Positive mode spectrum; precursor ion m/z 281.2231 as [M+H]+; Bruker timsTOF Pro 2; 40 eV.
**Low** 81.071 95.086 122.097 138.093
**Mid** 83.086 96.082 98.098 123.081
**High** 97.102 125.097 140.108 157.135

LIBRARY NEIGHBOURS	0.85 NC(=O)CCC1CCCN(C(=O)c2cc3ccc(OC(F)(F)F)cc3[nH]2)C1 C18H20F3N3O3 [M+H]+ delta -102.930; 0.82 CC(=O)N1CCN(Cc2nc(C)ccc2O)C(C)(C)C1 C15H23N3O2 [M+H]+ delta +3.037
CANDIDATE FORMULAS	C9H28N8S (+0.2 ppm), C13H29FN2O3 (-1.4 ppm), C16H28N2O2 (+2.7 ppm), C9H25FN8O (+8.2 ppm); 5 CHNOPSFCl formulas within 10 ppm
FORMULA	C16H28N2O2
FRAGMENTS	157.135 C8H17N2O+, 140.108 C8H14NO+, 125.097 C8H13O+, 97.102 C7H13+, 96.082 C6H10N+
GROUPS	amide
SMILES	CC1(C)C(C(=O)N2CCCC(CC(N)=O)CC2)C1(C)C
